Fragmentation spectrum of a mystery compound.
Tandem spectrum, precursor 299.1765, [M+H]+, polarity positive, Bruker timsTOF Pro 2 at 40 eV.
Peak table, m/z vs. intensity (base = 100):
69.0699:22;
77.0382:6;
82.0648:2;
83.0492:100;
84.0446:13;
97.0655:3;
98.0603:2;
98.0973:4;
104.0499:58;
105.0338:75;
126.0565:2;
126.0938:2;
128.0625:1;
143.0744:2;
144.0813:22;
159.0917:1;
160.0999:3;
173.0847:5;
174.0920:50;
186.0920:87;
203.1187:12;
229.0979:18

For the [M+H]+ case the neutral comes to 299.1765 - 1.0073 = 298.1692 Da.
Only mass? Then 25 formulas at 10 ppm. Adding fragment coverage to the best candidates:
C9H24FN6O2P +3.3 ppm, 69%
C18H22N2O2 +3.7 ppm, 95%
C8H20F2N8O2 +5.0 ppm, 69%
C11H19FN8O +8.8 ppm, 92%
Best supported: C18H22N2O2, mass error +3.7 ppm, RDBE 9.
Peak-by-peak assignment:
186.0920 C12H12NO+, loss of C6H11NO
174.0920 C11H12NO+, loss of C7H11NO
144.0813 C10H10N+, loss of C8H13NO2
105.0338 C7H5O+, loss of C11H18N2O
104.0499 C7H6N+, loss of C11H17NO2
83.0492 C5H7O+, loss of C13H16N2O
69.0699 C5H9+, loss of C13H14N2O2
Substructure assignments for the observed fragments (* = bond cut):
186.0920 *CCc1nc(-c2ccccc2)oc1C
174.0920 *Cc1nc(-c2ccccc2)oc1C
83.0492 *C(=O)C(*)C1CC1
69.0699 *C(C)C1CC1
The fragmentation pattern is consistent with Cc1oc(-c2ccccc2)nc1CCNC(=O)C(C)C1CC1, formula C18H22N2O2.
